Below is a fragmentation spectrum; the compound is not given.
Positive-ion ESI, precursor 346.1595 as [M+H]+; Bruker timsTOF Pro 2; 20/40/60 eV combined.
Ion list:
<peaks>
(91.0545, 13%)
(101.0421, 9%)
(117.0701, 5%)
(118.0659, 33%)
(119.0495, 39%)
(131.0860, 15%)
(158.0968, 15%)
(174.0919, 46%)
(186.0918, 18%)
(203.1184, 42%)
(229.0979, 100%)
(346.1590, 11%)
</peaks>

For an [M+H]+ ion, the uncharged species has mass 346.1595 - 1.0073 = 345.1522 Da.
Of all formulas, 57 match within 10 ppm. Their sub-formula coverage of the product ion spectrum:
C9H25FN7O2PS +2.9 ppm, 83%
C18H23N3O2S +3.3 ppm, 90%
C11H23F3N5O2P -5.6 ppm, 76%
The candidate C18H23N3O2S wins on explained fragment intensity; error +3.3 ppm, RDBE 9.
Sub-formulas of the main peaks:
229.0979 C13H13N2O2+, loss of C5H11NS
203.1184 C12H15N2O+, loss of C6H9NOS
186.0918 C12H12NO+, loss of C6H12N2OS
174.0919 C11H12NO+, loss of C7H12N2OS
118.0659 C8H8N+, loss of C10H16N2O2S
It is 3-{2-[2-(4-methylphenyl)-1,3-oxazol-4-yl]ethyl}-1-(thian-4-yl)urea, C18H23N3O2S; SMILES string Cc1ccc(-c2nc(CCNC(=O)NC3CCSCC3)co2)cc1.
